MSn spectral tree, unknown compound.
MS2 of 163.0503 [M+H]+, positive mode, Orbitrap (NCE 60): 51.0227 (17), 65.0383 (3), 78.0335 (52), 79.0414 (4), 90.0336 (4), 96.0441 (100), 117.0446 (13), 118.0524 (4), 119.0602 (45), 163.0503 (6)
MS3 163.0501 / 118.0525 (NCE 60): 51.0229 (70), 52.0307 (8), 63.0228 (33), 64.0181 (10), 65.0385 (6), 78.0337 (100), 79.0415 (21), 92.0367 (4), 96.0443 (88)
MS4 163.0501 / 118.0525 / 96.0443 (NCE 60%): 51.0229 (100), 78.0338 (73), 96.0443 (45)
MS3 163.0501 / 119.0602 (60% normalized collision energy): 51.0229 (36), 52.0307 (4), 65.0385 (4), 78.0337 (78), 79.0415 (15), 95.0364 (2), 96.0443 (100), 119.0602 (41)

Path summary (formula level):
C8H7N2O2+, minus CHO2 gives C7H6N2+
C8H7N2O2+, minus CO2 gives C7H7N2+
Q: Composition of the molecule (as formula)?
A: C8H6N2O2
Q: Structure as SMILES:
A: n12ccnc1cccc2C(=O)O
